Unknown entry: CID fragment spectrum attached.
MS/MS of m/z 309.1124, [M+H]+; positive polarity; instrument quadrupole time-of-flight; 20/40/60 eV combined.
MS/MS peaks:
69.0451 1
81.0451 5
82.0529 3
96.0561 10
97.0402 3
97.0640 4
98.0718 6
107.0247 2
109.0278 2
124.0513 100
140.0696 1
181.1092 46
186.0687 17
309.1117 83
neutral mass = 308.1040
precursor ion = C14H18ClN4O2+
formula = C14H17ClN4O2
groups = urea; benzene ring; pyrazole; aryl chloride
smiles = CC(CNC(=O)Nc1cnn(C)c1)Oc1ccccc1Cl
